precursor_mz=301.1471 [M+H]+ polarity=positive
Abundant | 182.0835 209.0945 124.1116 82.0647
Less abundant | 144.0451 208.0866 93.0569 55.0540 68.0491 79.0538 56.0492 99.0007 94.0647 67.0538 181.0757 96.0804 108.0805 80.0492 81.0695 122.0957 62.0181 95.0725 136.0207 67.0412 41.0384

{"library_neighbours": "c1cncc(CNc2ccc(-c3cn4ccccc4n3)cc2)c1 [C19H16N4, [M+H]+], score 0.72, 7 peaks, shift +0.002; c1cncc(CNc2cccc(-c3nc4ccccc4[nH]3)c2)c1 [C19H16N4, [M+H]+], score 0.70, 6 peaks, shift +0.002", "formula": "C16H20N4S", "precursor_ion": "C16H21N4S+", "smiles": "CC1CC(Nc2nc(-c3ccccc3)ns2)CN1C1CC1", "instrument": "Orbitrap ID-X", "collision_energy": "60% (normalized)"}
